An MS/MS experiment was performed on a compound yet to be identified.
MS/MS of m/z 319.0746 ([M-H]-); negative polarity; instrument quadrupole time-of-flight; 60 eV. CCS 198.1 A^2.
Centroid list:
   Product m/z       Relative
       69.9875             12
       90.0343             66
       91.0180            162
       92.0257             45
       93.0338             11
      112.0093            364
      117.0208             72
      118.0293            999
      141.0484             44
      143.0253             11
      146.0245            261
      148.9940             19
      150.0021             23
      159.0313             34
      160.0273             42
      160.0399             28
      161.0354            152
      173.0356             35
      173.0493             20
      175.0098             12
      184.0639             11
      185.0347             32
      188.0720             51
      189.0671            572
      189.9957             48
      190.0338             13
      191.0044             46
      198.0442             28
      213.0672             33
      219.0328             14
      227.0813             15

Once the [M-H]- adduct is accounted for, M = 319.0746 + 1.0073 = 320.0819 Da.
Accurate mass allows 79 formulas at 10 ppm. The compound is C15H16N2O4S (-3.8 ppm, 9 rings plus double bonds).
How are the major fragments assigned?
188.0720 C11H10NO2-, loss of C4H5NO2S
146.0245 C8H4NO2-, loss of C7H11NO2S
141.0484 C6H9N2S-, loss of C9H6O4
92.0257 C6H4O-, loss of C9H11N2O3S
91.0180 C6H3O-, loss of C9H12N2O3S
Formula C15H16N2O4S - structure CCN(C(=O)c1cccc(OCC(=O)O)c1)c1nc(C)cs1.
